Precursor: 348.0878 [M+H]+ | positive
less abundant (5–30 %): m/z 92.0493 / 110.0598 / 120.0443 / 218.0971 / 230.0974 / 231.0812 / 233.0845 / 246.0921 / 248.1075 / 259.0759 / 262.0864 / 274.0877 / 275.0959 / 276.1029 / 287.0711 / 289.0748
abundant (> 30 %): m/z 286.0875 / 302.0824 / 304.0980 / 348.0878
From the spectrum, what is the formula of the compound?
C20H13NO5
Assign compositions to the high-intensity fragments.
304.0980 C19H14NO3+, 302.0824 C19H12NO3+, 286.0875 C19H12NO2+
What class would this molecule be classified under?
Organoheterocyclic compounds > Benzopyrans > 1-benzopyrans
Detected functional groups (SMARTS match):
lactone; phenol; aniline nitrogen; benzene ring
Compound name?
5-Aminofluorescein
Candidate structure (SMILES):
Nc1ccc2c(c1)C(=O)OC21c2ccc(O)cc2Oc2cc(O)ccc21
Instrument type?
Orbitrap ID-X
Collision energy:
NCE 60
